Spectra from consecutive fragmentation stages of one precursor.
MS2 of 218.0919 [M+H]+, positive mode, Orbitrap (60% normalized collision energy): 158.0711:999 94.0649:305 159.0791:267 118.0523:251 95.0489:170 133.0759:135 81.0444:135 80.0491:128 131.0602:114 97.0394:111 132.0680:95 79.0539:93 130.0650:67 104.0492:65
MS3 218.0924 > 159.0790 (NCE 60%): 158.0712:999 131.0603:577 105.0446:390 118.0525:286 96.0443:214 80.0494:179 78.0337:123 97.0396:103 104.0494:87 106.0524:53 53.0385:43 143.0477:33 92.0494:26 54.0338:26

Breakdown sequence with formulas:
C11H12N3O2+ -(C2H3O2)-> C9H9N3+
1. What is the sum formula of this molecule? C11H11N3O2
2. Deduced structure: Cc1cc(C(=O)O)c(C)n1-c1ncccn1
